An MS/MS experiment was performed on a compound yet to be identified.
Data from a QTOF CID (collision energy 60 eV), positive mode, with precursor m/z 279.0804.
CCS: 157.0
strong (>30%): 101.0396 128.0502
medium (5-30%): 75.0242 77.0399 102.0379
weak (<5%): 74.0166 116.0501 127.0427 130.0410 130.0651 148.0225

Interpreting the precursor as [M+H]+ gives M = 279.0804 - 1.0073, i.e. 278.0731 Da.
Candidates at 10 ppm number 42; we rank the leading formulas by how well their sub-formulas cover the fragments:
C13H14N2O3S +2.2 ppm, 100%
C11H11FN6S -6.7 ppm, 100%
C7H15N6O2PS +5.9 ppm, 99%
Fragment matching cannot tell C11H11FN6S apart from C13H14N2O3S; the correct formula is C13H14N2O3S (+2.2 ppm, RDBE 8).
Observed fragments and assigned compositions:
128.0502 C9H6N+, loss of C4H9NO3S
77.0399 C6H5+, loss of C7H10N2O3S; phenyl
Fragmentation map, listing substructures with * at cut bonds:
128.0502 *c1cccc2cccnc12
Final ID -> O=S(=O)(c1cccc2cccnc12)N1CCC(O)C1 | C13H14N2O3S
